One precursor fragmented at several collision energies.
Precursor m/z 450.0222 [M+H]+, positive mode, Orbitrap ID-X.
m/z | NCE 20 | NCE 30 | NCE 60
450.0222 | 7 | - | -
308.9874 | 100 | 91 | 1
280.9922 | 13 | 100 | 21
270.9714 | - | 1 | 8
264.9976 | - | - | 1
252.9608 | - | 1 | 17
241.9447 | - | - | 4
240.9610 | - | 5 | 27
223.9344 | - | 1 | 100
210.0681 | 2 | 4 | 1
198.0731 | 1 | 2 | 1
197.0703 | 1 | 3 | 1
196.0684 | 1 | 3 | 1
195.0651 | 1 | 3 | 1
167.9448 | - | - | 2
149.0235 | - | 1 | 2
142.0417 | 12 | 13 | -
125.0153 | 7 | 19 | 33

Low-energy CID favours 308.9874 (C12H10BrN2O3+), whereas high-energy CID favours 223.9344 (C8H3BrNO2+).
Anyone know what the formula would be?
C19H17BrClN3O3
Which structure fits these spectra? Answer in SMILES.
O=C(CCCn1c(=O)[nH]c2ccc(Br)cc2c1=O)NCc1cccc(Cl)c1
